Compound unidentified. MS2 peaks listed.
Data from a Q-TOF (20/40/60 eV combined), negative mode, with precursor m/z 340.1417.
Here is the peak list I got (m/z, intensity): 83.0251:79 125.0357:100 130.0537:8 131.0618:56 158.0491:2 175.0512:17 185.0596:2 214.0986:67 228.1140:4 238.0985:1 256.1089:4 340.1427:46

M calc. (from [M-H]-): 340.1417 + 1.0073 = 341.1490 Da
Exam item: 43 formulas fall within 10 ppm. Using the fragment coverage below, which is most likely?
C17H19N5O3 +0.5 ppm, 100%
C12H20ClN9O +3.1 ppm, 100%
C11H20N9O2P +3.6 ppm, 100%
C15H18F3N5O +7.7 ppm, 100%
Fragment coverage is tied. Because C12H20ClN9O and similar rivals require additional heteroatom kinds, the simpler C17H19N5O3 is chosen (+0.5 ppm; RDBE 11).
Given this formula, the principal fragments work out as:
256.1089 C14H14N3O2-, loss of C3H4N2O
228.1140 C13H14N3O-, loss of C4H4N2O2
214.0986 C12H12N3O-, loss of C5H6N2O2
175.0512 C9H7N2O2-, loss of C8H11N3O
131.0618 C8H7N2-, loss of C9H11N3O3
130.0537 C8H6N2-, loss of C9H12N3O3
125.0357 C5H5N2O2-, loss of C12H13N3O
83.0251 C3H3N2O-, loss of C14H15N3O2
Matched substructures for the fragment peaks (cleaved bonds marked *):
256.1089 *C1CN(C(=O)c2cc(C)cc3c[nH]nc23)CC(C)O1
228.1140 *CN(CC(*)C)C(=O)c1cc(C)cc2c[nH]nc12
214.0986 *C(C)CN(*)C(=O)c1cc(C)cc2c[nH]nc12
131.0618 *c1cc(C)cc2c[nH]nc12
ID: Cc1cc(C(=O)N2CC(C)OC(c3nnc(C)o3)C2)c2n[nH]cc2c1  FORMULA: C17H19N5O3
